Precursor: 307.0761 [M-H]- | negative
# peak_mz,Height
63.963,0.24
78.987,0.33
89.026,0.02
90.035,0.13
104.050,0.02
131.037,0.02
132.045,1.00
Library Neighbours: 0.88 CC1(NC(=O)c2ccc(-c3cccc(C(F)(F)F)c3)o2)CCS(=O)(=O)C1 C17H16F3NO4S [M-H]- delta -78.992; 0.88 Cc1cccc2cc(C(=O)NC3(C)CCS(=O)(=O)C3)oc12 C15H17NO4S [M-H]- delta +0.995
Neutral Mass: 308.0831
Candidate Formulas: C14H16N2O4S (+1.0 ppm), C8H17N6O3PS (+4.3 ppm), C12H13FN6OS (-7.1 ppm), C10H16N2O9 (-7.2 ppm), C12H19ClFN2O2P (-7.4 ppm); 64 CHNOPSFCl formulas within 10 ppm
Formula: C14H16N2O4S
Smiles: Cc1ccc2oc(C(=O)NC3(C)CCS(=O)(=O)C3)cc2n1
Instrument: Bruker timsTOF Pro 2
Collision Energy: 60 eV
Ccs: 175.2
